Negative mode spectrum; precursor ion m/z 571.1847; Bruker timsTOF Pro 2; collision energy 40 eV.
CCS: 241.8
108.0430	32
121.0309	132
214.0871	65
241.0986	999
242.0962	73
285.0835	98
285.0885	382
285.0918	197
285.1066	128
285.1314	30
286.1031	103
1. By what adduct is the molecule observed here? [2M-H]-
2. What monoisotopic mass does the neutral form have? 286.0954
3. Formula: C15H14N2O4
4. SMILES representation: O=C(O)C1(C(=O)NCc2coc(-c3ccccc3)n2)CC1
